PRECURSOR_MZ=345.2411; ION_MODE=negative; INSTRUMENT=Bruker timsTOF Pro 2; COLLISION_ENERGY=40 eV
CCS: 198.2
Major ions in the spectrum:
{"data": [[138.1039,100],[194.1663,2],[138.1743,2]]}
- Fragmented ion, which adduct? [M-H]-
- Monoisotopic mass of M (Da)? 346.2481
- Possible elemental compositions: C18H30N6O (+0.8 ppm), C13H30F4N6 (+4.5 ppm), C17H34N2O5 (+4.6 ppm); 14 CHNOPSFCl formulas within 10 ppm
- Formula: C18H30N6O
- Peak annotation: 138.1039 C7H12N3-
- Which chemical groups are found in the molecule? urea, imidazole, pyrazole
- Structure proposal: CC(C)(C)c1cc(NC(=O)NCCCn2ccnc2)n(C(C)(C)C)n1
